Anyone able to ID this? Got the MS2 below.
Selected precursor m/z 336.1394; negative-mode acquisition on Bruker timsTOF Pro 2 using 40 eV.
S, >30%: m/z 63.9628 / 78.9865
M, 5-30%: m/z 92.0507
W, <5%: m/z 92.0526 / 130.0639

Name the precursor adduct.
[M-H]-
If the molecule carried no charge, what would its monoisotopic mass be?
337.1460
Give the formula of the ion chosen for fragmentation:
C16H22N3O3S-
Product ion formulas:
92.0526 C3H10NS-, 92.0507 C6H6N-, 78.9865 CH3O2S-, 63.9628 O2S-
The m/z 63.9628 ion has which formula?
O2S-
Loss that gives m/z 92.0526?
C13H12N2O3
What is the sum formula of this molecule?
C16H23N3O3S
How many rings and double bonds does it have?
7
Identify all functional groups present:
sulfone; urea; pyridine; piperidine
Name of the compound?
N-(1,1-dioxo-1lambda6-thiolan-3-yl)-4-[(pyridin-3-yl)methyl]piperidine-1-carboxamide
What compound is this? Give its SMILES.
O=C(NC1CCS(=O)(=O)C1)N1CCC(Cc2cccnc2)CC1
